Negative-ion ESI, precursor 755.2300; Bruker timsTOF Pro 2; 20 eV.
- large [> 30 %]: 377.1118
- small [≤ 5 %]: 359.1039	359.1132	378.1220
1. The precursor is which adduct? [2M-H]-
2. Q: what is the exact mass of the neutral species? 378.1203
3. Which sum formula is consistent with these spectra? C16H18F4N2O4
4. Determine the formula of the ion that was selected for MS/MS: C32H35F8N4O8-
